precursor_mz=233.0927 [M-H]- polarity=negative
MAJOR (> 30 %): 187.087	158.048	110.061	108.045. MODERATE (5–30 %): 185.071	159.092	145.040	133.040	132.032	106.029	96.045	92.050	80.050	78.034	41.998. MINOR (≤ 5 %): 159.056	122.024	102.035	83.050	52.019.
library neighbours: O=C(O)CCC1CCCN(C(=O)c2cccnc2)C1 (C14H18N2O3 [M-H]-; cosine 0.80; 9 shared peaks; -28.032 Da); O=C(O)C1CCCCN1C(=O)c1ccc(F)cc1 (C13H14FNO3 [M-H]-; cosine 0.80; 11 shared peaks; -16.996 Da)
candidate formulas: C10H16F2N2S (-1.1 ppm), C7H15ClN6O (+1.7 ppm), C12H14N2O3 (-2.0 ppm), C6H15N6O2P (+2.4 ppm), C7H14F4N2O2 (+3.6 ppm)
formula: C12H14N2O3
precursor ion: C12H13N2O3-
fragments: 187.087 C11H11N2O-; 185.071 C11H9N2O-; 158.048 C9H6N2O-; 110.061 C6H8NO-; 108.045 C6H6NO-
diagnostic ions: 41.998 = cyanate
smiles: O=C(O)C1CCCCN1C(=O)c1cccnc1
instrument: Orbitrap ID-X
collision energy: 60% (normalized)
